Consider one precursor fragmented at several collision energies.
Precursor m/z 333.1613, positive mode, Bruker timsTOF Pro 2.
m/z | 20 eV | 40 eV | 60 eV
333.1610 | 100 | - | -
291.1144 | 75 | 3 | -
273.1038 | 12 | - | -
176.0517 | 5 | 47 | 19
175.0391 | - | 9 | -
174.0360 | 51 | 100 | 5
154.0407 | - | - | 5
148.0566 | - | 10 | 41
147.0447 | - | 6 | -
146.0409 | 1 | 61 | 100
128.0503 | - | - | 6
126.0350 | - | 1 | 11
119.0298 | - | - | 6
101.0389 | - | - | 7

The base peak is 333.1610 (C18H22FN2O3+) when the collision energy is low and 146.0409 (C9H5FN+) when it is high.
Q: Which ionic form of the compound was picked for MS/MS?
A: [M+H]+
Q: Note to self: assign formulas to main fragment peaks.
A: 291.1144 C15H16FN2O3+; 273.1038 C15H14FN2O2+; 176.0517 C10H7FNO+; 174.0360 C10H5FNO+; 148.0566 C9H7FN+; 146.0409 C9H5FN+
Q: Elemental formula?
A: C18H21FN2O3
Q: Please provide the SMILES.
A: CC(C)OCC1CN(C(=O)c2cnc3ccc(F)cc3c2)CCO1
Q: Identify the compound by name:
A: 6-fluoro-3-{2-[(propan-2-yloxy)methyl]morpholine-4-carbonyl}quinoline
